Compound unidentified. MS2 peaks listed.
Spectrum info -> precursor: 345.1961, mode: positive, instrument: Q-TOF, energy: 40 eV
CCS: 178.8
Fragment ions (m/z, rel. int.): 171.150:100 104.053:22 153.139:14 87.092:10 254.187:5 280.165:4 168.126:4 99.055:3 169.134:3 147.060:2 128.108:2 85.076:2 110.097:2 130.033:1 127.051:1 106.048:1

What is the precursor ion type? [M+H]+
MolecularFormula: C15H28N4O3S
Propose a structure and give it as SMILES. CSCCC(NC(N)=O)C(=O)N1CCN(C2CCCC2O)CC1
